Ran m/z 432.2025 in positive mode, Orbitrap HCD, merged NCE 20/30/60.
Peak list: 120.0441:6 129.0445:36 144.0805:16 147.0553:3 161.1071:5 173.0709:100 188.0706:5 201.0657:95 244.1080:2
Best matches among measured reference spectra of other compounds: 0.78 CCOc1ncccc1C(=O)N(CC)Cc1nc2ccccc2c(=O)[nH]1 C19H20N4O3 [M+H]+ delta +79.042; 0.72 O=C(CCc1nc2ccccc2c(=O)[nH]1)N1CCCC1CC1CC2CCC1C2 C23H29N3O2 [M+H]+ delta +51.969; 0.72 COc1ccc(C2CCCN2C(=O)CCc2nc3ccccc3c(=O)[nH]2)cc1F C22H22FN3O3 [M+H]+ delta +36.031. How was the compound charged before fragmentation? [M+H]+. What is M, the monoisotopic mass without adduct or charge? 431.1957. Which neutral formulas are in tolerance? C19H26ClN9O (+0.8 ppm), C24H25N5O3 (-1.2 ppm), C19H25F4N5O2 (+1.8 ppm), C17H30FN7OS2 (+3.5 ppm); 60 CHNOPSFCl formulas within 5 ppm. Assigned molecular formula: C24H25N5O3. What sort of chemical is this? Organic acids and derivatives / Carboxylic acids and derivatives. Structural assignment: CC(NC(=O)C(C)n1cnc2ccccc2c1=O)C(=O)NCCc1c[nH]c2ccccc12.
